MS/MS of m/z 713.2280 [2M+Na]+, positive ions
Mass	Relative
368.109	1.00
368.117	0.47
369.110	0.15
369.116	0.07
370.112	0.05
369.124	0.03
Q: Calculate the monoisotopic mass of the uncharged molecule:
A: 345.1210
Q: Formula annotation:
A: C16H21F2NO3S
Q: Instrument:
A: Bruker timsTOF Pro 2
Q: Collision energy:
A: stepped 20/40/60 eV
Q: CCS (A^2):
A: 233.9
